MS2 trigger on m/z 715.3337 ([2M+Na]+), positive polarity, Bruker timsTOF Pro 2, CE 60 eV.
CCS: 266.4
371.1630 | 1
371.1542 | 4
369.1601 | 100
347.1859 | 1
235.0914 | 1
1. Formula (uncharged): C19H26N2O2S
